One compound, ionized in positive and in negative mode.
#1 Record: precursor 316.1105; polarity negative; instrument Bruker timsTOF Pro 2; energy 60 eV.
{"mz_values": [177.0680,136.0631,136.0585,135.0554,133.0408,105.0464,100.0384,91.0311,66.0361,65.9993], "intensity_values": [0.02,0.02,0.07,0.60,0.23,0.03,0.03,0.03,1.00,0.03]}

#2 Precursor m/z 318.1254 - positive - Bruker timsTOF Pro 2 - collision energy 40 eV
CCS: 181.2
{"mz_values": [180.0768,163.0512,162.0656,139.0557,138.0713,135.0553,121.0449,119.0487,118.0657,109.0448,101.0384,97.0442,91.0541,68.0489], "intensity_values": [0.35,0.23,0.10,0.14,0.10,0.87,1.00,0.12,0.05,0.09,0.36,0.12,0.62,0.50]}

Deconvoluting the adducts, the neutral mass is 317.1178 from 316.1105 as [M-H]-; 317.1181 from 318.1254 as [M+H]+.
formula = C16H16FN3O3
fragments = from the [M+H]+ precursor, 180.0768 C8H10N3O2+, 135.0553 C7H7N2O+, 121.0449 C8H6F+, 101.0384 C8H5+, 91.0541 C7H7+
smiles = O=C(NC(CO)c1cccc(F)c1)c1cc(=O)[nH]c(C2CC2)n1
